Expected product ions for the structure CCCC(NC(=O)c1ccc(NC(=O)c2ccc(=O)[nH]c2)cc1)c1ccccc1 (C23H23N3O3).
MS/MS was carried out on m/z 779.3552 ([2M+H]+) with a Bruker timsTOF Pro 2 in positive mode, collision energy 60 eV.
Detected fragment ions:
    [91.055, 100]
    [241.061, 93]
    [258.087, 62]
    [120.044, 17]
    [133.103, 12]
    [298.119, 8]
    [215.083, 6]
CCS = 277.8
